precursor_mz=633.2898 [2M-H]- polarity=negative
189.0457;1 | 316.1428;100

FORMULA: C15H19N5O3
RDBE: 9
SMILES: O=C(NCc1nc(-c2ccco2)n[nH]1)N1C2CCC1CC(O)C2
INSTRUMENT: Bruker timsTOF Pro 2
COLLISION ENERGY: 20 eV
CCS: 244.0
